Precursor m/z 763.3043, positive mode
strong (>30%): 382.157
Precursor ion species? [2M+H]+
Neutral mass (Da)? 381.1489
Deduce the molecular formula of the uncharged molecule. C21H20FN3O3
Instrument: Bruker timsTOF Pro 2
CE: 20 eV
CCS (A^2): 273.8
